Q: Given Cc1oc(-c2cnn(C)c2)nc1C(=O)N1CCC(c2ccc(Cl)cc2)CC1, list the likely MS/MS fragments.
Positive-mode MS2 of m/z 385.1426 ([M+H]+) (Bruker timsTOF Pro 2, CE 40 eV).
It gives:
mz <- c(190.062, 120.056, 162.067, 148.051, 208.073)
RelativeIntensity <- c(100, 52, 50, 13, 7)
assignment <- c(NA, "C6H6N3+", "C8H8N3O+", "C7H6N3O+", NA)
CCS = 201.0
